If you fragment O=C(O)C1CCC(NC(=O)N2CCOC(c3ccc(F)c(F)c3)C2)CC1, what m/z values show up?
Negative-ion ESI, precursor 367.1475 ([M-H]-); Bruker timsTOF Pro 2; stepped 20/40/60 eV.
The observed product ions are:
m/z	Intensity	assignment
367.1479	100	C18H21F2N2O4-
198.0747	2	C10H10F2NO-
168.0665	82	C8H10NO3-
158.0611	6	C10H8NO-
125.0603	3	C7H9O2-
124.0767	10	C7H10NO-
113.0206	6	C6H3F2-
